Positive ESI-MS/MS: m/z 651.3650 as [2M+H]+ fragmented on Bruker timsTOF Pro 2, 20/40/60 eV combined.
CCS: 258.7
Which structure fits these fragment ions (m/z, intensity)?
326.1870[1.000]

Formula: C19H23N3O2
Fragments: 326.1870 C19H24N3O2+
